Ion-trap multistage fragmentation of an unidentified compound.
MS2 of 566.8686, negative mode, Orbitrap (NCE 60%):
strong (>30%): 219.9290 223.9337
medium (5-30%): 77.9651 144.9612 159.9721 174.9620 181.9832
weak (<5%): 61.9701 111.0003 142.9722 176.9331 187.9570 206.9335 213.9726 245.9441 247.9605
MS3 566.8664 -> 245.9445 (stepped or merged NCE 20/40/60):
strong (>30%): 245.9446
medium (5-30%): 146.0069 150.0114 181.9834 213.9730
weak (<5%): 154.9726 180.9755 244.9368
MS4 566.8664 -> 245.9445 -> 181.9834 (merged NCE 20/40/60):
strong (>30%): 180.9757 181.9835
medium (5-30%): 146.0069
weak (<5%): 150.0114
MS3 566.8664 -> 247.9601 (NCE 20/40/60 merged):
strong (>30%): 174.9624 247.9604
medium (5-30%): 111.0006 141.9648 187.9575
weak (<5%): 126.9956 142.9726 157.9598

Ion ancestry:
C16H15Cl4N2O4S4- -(C8H10Cl3NO2S2)-> C8H5ClNO2S2- -(O2S)-> C8H5ClNS-
C16H15Cl4N2O4S4- -(C8H8Cl3NO2S2)-> C8H7ClNO2S2-
{"adduct": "[M-H]-", "formula": "C16H16Cl4N2O4S4", "class": "Benzene and substituted derivatives / Benzenesulfonamides", "smiles": "O=S(=O)(NCCSSCCNS(=O)(=O)c1cc(Cl)ccc1Cl)c1cc(Cl)ccc1Cl", "name": "KC7f2"}
